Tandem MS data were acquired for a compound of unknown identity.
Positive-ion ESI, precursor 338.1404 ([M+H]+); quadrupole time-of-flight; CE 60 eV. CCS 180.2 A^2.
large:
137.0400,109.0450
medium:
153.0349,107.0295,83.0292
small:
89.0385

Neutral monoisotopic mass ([M+H]+): 338.1404 - 1.0073 = 337.1331 Da
54 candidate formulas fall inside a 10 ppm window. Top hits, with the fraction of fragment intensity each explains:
C17H20FNO5 +1.7 ppm, 100%
C18H16FN5O -2.3 ppm, 100%
C10H18ClF2N9 -3.1 ppm, 100%
Fragments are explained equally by C17H20FNO5 and C18H16FN5O; identified formula C17H20FNO5 (+1.7 ppm, RDBE 8).
The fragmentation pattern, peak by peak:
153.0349 C8H6FO2+, loss of C9H15NO3
137.0400 C8H6FO+, loss of C9H15NO4
109.0450 C7H6F+, loss of C10H15NO5; fluorobenzyl
107.0295 C7H4F+, loss of C10H17NO5
Possible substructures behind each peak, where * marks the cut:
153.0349 *OCc1cc(C(*)=O)ccc1F
109.0450 *Cc1cc(*)ccc1F
107.0295 *Cc1cc(*)ccc1F
Our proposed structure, O=C(O)C1COCCN1C(=O)c1ccc(F)c(COCC2CC2)c1, matches the formula C17H20FNO5.
